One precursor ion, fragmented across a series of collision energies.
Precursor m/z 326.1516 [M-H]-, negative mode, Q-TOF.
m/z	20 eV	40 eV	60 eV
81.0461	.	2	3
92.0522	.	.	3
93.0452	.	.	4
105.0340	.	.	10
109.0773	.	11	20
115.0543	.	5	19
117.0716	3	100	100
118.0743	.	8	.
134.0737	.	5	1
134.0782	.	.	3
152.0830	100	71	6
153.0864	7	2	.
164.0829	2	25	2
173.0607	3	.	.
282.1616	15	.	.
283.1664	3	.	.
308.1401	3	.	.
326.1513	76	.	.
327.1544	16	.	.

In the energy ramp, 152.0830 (C7H10N3O-) starts as the base peak and 117.0716 (C9H9-) ends as it.
- Assign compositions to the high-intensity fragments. 282.1616 C17H20N3O-; 164.0829 C8H10N3O-; 152.0830 C7H10N3O-; 117.0716 C9H9-; 115.0543 C9H7-; 109.0773 C6H9N2-
- Deduce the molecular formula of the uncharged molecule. C18H21N3O3
- Putative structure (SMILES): CCCc1cc(C(=O)N2CC(C(=O)O)C(c3ccccc3)C2)[nH]n1
